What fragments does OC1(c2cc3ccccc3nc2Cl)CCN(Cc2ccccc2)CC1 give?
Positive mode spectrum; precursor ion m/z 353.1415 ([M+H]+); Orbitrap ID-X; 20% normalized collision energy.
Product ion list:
major, >30%	353.1414 [C21H22ClN2O+]
moderate, 5-30%	335.1309 [C21H20ClN2+]
minor, <5%	91.0538 [C7H7+]
